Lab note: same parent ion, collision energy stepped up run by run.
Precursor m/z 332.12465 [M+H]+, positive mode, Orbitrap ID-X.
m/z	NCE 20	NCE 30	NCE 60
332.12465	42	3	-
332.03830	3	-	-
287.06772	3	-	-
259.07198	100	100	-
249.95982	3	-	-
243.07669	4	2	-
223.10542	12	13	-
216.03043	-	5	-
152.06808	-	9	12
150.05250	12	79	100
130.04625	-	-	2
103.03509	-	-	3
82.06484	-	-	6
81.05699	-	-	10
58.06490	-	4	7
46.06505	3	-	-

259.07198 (C8H14F3N2O2S+) dominates at low energy and 150.05250 (C6H7F3N+) at high energy.
Interpreted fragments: 259.07198 C8H14F3N2O2S+; 223.10542 C9H14F3N2O+; 152.06808 C6H9F3N+; 150.05250 C6H7F3N+
Suggest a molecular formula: C11H20F3N3O3S
Which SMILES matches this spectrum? CCNC(=O)CN1CC(C(F)(F)F)C(S(=O)(=O)N(C)C)C1
